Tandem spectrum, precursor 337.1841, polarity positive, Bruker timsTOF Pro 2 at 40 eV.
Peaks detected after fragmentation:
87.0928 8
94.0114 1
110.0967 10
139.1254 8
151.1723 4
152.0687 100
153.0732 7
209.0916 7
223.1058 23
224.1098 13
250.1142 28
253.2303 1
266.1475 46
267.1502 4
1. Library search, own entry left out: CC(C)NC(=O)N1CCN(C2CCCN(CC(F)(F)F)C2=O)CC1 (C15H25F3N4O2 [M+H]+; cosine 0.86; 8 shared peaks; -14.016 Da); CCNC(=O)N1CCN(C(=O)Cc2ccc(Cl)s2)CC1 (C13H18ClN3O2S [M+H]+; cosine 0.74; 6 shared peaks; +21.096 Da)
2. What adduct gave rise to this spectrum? [M+H]+
3. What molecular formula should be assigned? C14H23F3N4O2
4. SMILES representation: CCNC(=O)N1CCN(C2CCCN(CC(F)(F)F)C2=O)CC1
5. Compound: N-ethyl-4-[2-oxo-1-(2,2,2-trifluoroethyl)piperidin-3-yl]piperazine-1-carboxamide
